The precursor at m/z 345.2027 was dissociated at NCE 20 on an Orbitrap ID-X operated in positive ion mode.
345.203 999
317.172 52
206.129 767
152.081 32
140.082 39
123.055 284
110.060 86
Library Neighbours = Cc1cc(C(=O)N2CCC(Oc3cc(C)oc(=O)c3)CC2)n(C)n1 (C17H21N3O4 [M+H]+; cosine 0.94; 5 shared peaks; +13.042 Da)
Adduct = [M+H]+
Candidate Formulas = C17H32N2OS2 (-0.5 ppm), C12H25ClN10 (+0.6 ppm), C17H24N6O2 (-1.9 ppm); 20 CHNOPSFCl formulas within 5 ppm
Formula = C17H24N6O2
Fragments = 206.129 C11H16N3O+; 123.055 C6H7N2O+; 110.060 C6H8NO+
Smiles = CCOc1nccnc1NC1CCN(C(=O)c2ccnn2CC)CC1
Name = 3-ETHOXY-N-[1-(1-ETHYL-1H-PYRAZOLE-5-CARBONYL)PIPERIDIN-4-YL]PYRAZIN-2-AMINE
